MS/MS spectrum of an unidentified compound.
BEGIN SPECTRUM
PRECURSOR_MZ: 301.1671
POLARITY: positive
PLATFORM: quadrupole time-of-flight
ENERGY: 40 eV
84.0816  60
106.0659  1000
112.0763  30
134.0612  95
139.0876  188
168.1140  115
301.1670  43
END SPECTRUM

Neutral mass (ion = [M+H]+): 301.1671 - 1.0073 = 300.1598 Da.
25 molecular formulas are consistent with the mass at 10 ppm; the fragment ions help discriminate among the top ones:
C9H20N10S +1.7 ppm, 100%
C16H20N4O2 +4.0 ppm, 100%
C11H21ClN8 +6.8 ppm, 100%
C11H18F2N8 -8.1 ppm, 100%
Both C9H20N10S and C16H20N4O2 rationalize the MS/MS pattern to the same extent, and the correct formula is C16H20N4O2 (+4.0 ppm, RDBE 9).
Identify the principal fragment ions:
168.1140 C8H14N3O+, loss of C8H7NO
139.0876 C7H11N2O+, loss of C9H10N2O
134.0612 C8H8NO+, loss of C8H13N3O
112.0763 C6H10NO+, loss of C10H11N3O
106.0659 C7H8N+, loss of C9H13N3O2
84.0816 C5H10N+, loss of C11H11N3O2; tetrahydropyridinium (piperidine type)
Suggested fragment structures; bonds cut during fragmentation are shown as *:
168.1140 *N1CCCC(c2nc(C)no2)C1
134.0612 *C(=O)CCc1ccncc1
112.0763 *C(=O)N1CCCC(*)C1
106.0659 *CCc1ccncc1
The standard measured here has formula C16H20N4O2 and structure Cc1noc(C2CCCN(C(=O)CCc3ccncc3)C2)n1.
